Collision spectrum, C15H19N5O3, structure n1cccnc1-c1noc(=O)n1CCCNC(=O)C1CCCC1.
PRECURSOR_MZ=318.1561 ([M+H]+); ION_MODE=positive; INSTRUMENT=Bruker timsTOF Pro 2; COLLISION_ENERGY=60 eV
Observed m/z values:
mz=69.0712 int=23
mz=79.0303 int=100
mz=97.0649 int=6
mz=106.0406 int=9
mz=121.0513 int=38
mz=133.0501 int=6
mz=134.0716 int=21
mz=162.0909 int=7
Collision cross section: 175.6
